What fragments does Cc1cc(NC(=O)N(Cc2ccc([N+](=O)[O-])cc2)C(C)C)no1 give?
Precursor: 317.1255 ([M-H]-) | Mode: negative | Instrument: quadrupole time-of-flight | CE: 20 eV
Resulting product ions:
          m/z    Intensität     Zuordnung
-----------------------------------------
      136.039          0.34
      178.050          0.19
      178.054          0.25
      232.060          0.30
      274.072          0.74   C12H10N4O4-
      275.114          1.00   C13H15N4O3-
      317.128          0.34   C15H17N4O4-
Collision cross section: 180.8
